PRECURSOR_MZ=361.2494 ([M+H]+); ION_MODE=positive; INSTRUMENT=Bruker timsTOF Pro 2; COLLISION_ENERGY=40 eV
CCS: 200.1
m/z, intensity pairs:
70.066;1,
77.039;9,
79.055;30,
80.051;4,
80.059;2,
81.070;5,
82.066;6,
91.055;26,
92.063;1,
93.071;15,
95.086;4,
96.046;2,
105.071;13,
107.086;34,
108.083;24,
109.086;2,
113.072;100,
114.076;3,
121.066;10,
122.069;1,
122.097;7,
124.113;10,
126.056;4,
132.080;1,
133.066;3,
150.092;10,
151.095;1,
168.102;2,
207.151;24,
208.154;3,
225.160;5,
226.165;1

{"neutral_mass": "360.2413", "fragments": "113.072 C5H9N2O+, 107.086 C8H11+, 79.055 C6H7+", "formula": "C21H32N2O3", "groups": "alcohol; urea; benzene ring; piperidine", "smiles": "CC(CNC(=O)N1CCC(O)(C2CC2)CC1)Oc1ccc(C(C)C)cc1"}
